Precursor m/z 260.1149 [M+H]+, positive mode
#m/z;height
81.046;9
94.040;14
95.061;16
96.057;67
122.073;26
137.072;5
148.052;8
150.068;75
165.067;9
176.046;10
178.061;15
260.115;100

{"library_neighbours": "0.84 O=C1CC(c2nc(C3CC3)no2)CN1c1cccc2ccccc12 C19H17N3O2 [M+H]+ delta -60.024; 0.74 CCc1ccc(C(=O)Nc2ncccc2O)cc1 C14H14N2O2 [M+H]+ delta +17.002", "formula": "C12H13N5O2", "smiles": "O=C1CC(c2nc(C3CC3)no2)CN1c1cn[nH]c1", "instrument": "Bruker timsTOF Pro 2", "collision_energy": "stepped 20/40/60 eV", "ccs": "192.4"}
